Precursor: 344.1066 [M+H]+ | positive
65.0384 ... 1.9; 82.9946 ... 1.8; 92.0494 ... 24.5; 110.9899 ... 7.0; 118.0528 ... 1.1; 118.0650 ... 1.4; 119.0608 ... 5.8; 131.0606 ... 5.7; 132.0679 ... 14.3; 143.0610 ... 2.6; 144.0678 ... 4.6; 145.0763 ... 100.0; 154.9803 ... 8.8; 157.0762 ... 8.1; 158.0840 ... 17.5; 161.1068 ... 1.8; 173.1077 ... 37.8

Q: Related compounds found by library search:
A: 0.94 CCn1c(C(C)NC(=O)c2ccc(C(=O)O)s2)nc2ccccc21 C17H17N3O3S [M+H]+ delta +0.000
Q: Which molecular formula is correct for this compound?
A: C17H17N3O3S
Q: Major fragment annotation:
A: 173.1077 C11H13N2+, 158.0840 C10H10N2+, 145.0763 C9H9N2+
Q: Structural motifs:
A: carboxylic acid, amide, benzene ring, thiophene, imidazole
Q: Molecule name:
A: 5-{[2-(1-ethyl-1H-1,3-benzodiazol-2-yl)ethyl]carbamoyl}thiophene-2-carboxylic acid
Q: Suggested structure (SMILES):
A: CCn1c(CCNC(=O)c2ccc(C(=O)O)s2)nc2ccccc21
Q: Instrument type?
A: Bruker timsTOF Pro 2
Q: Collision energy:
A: 60 eV
Q: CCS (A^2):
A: 183.7
